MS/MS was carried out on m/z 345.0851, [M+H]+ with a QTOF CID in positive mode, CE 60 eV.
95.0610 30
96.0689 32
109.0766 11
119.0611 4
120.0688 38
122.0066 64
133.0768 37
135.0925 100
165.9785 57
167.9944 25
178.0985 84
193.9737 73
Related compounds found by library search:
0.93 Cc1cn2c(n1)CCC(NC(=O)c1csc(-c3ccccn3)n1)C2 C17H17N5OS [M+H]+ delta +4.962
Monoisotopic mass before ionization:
344.0766
Candidate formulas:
C12H16N4O6S (-3.6 ppm), C16H16N4OS2 (+3.7 ppm), C12H22ClFN2O2S2 (-4.9 ppm); 110 CHNOPSFCl formulas within 10 ppm
Which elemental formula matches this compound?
C16H16N4OS2
Major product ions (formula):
193.9737 C8H4NOS2+, 178.0985 C9H12N3O+, 165.9785 C7H4NS2+, 135.0925 C8H11N2+, 133.0768 C8H9N2+, 120.0688 C7H8N2+, 96.0689 C5H8N2+, 95.0610 C5H7N2+
Report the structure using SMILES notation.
c1(C(=O)NC2CCc3nc(C)cn3C2)csc(-c2ccsc2)n1
